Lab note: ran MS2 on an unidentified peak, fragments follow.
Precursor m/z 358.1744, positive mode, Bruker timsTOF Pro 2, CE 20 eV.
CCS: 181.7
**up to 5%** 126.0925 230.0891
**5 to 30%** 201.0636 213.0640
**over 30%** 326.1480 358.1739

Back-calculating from [M+H]+, 358.1744 - 1.0073 yields a neutral mass of 357.1671 Da.
formula_candidates=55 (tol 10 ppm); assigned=C17H22F3N3O2; error=+2.0 ppm; rdbe=7
Product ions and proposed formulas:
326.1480 C16H19F3N3O+, loss of methanol (CH4O)
213.0640 C10H8F3N2+, loss of C7H15NO2
201.0636 C9H8F3N2+, loss of C8H15NO2
These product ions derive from COC1(CNCc2nc3cc(C(F)(F)F)ccc3n2C)CCOCC1, molecular formula C17H22F3N3O2.
